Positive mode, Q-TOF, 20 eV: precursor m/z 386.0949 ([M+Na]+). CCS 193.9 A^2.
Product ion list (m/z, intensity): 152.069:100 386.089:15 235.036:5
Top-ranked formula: C17H18FN3O3S. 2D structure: O=C(O)C1CCCN(C(=O)Nc2ncc(Cc3ccc(F)cc3)s2)C1.
